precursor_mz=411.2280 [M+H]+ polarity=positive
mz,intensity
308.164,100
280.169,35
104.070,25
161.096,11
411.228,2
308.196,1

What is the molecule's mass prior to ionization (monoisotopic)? 410.2206
Write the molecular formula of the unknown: C24H30N2O4
Can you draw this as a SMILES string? COC(=O)CCNC(=O)C(Cc1ccccc1)NC(=O)c1ccc(C(C)(C)C)cc1
Instrument: Orbitrap ID-X
CE: NCE 15%
